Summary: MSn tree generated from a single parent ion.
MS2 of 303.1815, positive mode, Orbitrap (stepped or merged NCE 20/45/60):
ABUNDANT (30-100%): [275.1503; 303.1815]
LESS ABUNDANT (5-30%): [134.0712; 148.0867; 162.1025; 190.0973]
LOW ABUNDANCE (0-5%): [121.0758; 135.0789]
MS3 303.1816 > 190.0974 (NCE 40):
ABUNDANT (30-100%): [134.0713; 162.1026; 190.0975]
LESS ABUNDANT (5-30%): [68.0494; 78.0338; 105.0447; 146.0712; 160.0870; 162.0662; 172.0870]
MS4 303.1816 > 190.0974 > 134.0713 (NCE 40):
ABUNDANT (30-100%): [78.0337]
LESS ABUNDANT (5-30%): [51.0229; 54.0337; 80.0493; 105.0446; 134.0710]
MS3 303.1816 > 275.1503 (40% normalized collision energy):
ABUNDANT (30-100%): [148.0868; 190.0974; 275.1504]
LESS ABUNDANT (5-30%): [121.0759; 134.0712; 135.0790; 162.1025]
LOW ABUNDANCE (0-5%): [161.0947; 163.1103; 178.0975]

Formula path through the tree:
C16H23N4O2+ -(C6H11NO)-> C10H12N3O+ -(C3H4O)-> C7H8N3+
C16H23N4O2+ -(C2H4)-> C14H19N4O2+
Question: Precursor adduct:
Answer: [M+H]+
Question: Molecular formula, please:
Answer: C16H22N4O2
Question: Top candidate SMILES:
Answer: O=C(NC1CC1)C1CN(c2cc(C3CCC3)ncn2)CCO1
